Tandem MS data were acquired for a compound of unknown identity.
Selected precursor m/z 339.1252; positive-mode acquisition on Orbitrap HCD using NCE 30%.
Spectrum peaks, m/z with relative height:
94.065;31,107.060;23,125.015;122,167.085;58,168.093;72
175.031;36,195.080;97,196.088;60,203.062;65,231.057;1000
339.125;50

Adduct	[M+H]+
Precursor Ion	C20H20ClN2O+
Diagnostic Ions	125.015 = chlorobenzyl
Formula	C20H19ClN2O
Rdbe	12
Groups	secondary amine; benzene ring; pyridine; aryl chloride
Smiles	Clc1ccccc1COc1cccc(CNCc2cccnc2)c1
Name	N-{3-[(2-chlorobenzyl)oxy]benzyl}-N-(3-pyridinylmethyl)amine
